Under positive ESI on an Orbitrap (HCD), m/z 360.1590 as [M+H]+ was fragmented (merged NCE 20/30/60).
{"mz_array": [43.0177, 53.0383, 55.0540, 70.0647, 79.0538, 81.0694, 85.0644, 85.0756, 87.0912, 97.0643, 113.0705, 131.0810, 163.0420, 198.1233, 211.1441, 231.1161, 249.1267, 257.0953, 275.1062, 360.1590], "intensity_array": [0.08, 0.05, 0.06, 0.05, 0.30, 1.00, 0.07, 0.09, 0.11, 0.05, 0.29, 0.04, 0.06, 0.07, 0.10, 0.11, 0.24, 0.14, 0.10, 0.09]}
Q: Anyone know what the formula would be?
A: C15H25N3O5S
Q: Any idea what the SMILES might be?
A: O=C(NC1CC1)C(=O)N1CCN(S(=O)(=O)CC2CCCCO2)CC1
